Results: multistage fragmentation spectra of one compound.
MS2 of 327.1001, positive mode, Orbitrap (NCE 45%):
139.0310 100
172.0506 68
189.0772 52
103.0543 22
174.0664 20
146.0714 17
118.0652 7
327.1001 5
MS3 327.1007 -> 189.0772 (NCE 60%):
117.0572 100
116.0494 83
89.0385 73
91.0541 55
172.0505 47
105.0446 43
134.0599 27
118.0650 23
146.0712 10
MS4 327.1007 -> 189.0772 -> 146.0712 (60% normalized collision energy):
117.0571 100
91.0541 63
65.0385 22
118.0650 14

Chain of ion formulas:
C17H16ClN4O+ -(C8H7Cl)-> C9H9N4O+ -(CHNO)-> C8H8N3+
What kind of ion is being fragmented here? [M+H]+. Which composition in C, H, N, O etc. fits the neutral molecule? C17H15ClN4O. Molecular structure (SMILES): CC(NC(=O)c1cn[nH]c1-c1cccnc1)c1ccc(Cl)cc1.
